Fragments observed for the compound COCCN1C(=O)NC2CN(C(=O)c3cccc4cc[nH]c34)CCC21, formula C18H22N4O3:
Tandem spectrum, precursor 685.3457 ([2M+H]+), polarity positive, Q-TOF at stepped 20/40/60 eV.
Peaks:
tall, above 30% of base peak at m/z 343.1769 144.0448.
medium, 5-30% at m/z 311.1507.
short, below 5% at m/z 226.1188.
Ion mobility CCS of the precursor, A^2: 249.1
